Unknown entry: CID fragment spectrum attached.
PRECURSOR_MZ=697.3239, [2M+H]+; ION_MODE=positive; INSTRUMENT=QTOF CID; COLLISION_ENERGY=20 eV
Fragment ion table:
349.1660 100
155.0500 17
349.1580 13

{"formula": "C20H20N4O2", "smiles": "O=C(Nc1cn[nH]c1)C1CCN(C(=O)c2cccc3ccccc23)CC1"}
